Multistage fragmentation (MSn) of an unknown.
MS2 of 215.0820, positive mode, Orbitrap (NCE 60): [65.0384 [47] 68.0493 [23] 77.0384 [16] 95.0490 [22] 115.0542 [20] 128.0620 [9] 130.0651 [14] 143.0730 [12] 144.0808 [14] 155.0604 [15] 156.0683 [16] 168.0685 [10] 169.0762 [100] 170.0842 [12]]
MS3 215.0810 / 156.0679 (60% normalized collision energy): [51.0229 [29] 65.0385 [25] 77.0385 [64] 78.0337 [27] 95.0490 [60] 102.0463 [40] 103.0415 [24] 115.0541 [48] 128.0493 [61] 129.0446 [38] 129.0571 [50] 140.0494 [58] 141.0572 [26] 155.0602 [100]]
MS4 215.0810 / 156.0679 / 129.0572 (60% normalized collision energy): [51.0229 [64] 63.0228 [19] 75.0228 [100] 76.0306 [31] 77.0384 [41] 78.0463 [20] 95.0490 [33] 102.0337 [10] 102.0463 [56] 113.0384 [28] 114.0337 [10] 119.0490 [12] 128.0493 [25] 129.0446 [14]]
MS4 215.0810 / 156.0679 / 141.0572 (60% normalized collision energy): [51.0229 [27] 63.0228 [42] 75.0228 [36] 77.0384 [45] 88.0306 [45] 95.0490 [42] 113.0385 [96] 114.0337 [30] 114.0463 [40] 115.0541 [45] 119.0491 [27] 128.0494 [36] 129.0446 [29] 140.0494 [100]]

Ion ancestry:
C12H11N2O2+, minus C2H3O2 gives C10H8N2+, minus CHN gives C9H7N+
C12H11N2O2+, minus C2H3O2 gives C10H8N2+, minus HN gives C10H7N+
What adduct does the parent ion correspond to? [M+H]+
Which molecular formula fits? C12H10N2O2
Assigned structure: Cc1ccc(-c2ccc(C(=O)O)cc2)nn1
Name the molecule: 4-(6-METHYLPYRIDAZIN-3-YL)BENZOIC ACID
